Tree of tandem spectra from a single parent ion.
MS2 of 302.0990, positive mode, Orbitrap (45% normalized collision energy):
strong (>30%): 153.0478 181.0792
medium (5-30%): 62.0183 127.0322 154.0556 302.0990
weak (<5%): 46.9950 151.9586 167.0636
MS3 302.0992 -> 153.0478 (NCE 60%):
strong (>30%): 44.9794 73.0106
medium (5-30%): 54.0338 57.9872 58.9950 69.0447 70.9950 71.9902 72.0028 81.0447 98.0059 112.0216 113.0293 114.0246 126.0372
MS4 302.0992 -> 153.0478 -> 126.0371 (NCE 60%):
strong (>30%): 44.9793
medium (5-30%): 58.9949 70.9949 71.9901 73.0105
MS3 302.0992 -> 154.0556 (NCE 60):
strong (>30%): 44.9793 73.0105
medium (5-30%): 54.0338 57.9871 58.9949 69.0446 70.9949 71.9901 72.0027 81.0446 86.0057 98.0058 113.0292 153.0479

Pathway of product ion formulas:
C12H20N3O2S2+ -(C5H11NO2S)-> C7H9N2S+ -(CHN)-> C6H8NS+
C12H20N3O2S2+ -(C5H10NO2S)-> C7H10N2S+
Ion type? [M+H]+. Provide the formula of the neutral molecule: C12H19N3O2S2. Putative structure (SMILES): Cc1cnc(N2CCCC(NS(=O)(=O)C3CC3)C2)s1.
